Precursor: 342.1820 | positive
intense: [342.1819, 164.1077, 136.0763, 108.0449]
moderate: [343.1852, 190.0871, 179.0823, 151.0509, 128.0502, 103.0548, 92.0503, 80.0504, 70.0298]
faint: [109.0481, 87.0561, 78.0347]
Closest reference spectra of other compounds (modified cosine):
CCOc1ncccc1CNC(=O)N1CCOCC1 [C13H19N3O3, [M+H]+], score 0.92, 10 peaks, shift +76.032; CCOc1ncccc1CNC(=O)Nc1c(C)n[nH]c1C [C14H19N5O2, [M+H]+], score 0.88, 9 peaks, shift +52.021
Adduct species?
[M+H]+
Which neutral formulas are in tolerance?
C19H23N3O3 (+2.3 ppm), C16H27ClF3NO (+4.1 ppm), C14H29FNO5P (-5.9 ppm); 41 CHNOPSFCl formulas within 10 ppm
Top-ranked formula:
C19H23N3O3
Any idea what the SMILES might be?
CCOc1ncccc1CNC(=O)N1CCOCC1c1ccccc1
Instrument:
Bruker timsTOF Pro 2
Collision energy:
20/40/60 eV combined
Collision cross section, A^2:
180.9
